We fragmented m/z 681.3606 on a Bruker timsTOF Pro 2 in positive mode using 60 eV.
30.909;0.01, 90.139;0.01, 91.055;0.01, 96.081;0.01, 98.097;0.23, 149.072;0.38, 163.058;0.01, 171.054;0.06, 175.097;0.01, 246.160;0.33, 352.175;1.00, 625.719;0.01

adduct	[2M+Na]+
neutral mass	329.1852
formula	C17H23N5O2
smiles	n1c(C2CCCCCN2C(=O)c2[nH]nc3c2CCCC3)noc1C
